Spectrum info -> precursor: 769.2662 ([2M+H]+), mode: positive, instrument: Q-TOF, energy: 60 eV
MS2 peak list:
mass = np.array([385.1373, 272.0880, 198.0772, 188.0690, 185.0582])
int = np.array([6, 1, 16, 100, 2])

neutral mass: 384.1297
formula: C18H19F3N2O4
fragments: 385.1373 C18H20F3N2O4+
smiles: CN1C(=O)CC(C(=O)N2CCC(C(=O)O)C2)C1c1ccc(C(F)(F)F)cc1
